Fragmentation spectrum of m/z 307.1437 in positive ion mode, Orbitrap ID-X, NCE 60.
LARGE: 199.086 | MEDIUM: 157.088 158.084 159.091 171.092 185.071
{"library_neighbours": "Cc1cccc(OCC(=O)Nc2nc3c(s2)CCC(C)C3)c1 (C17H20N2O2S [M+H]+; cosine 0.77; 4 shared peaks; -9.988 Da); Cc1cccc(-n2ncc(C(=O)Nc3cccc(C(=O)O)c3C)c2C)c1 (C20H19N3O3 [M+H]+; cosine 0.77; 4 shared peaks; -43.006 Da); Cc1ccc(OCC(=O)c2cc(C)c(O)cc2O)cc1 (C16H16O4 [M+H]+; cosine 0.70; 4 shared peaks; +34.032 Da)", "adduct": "[M+H]+", "candidate_formulas": "C19H18N2O2 (-1.3 ppm), C14H18F4N2O (+2.9 ppm), C12H18N8S (-3.6 ppm), C12H15FN8O (+3.7 ppm); 16 CHNOPSFCl formulas within 5 ppm", "formula": "C19H18N2O2", "fragments": "199.086 C12H11N2O+, 185.071 C11H9N2O+, 171.092 C11H11N2+, 159.091 C10H11N2+, 158.084 C10H10N2+", "smiles": "Cc1cccc(OCC(=O)Nc2cccc3nc(C)ccc23)c1", "name": "N-(2-methylquinolin-5-yl)-2-(m-tolyloxy)acetamide"}
